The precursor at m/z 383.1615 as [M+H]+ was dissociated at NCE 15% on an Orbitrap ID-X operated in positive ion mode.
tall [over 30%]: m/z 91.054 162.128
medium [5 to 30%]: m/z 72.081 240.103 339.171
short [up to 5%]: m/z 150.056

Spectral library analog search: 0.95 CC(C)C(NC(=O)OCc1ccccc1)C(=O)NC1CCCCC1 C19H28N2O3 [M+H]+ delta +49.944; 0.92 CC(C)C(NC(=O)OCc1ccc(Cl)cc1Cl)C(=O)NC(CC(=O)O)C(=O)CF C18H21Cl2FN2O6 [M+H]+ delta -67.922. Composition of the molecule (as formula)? C18H23FN2O6. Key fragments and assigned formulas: 339.171 C17H24FN2O4+; 162.128 C11H16N+; 150.056 C5H9FNO3+; 91.054 C7H7+; 72.081 C4H10N+. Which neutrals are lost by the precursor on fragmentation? CO2 (carbon dioxide) to 339.171. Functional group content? carboxylic acid, amide, ketone, carbamate, benzene ring. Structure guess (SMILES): CC(C)C(NC(=O)OCc1ccccc1)C(=O)NC(CC(=O)O)C(=O)CF.
